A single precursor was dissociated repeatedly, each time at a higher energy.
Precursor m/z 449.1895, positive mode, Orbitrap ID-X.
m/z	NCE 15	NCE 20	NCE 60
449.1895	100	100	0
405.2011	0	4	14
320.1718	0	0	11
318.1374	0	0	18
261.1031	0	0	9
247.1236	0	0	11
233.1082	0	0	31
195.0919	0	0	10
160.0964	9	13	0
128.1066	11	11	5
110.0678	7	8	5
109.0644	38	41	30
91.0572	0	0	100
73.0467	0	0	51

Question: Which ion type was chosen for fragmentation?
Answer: [M+H]+
Question: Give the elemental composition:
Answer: C25H28N2O4Si
Question: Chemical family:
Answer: Alkaloids and derivatives / Camptothecins
Question: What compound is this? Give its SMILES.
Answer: c1ccc2c(CC[Si](C)(C)C)c3c(nc2c1)-c1cc2c(c(=O)n1C3)COC(=O)C2(O)CC
Question: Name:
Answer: Karenitecin
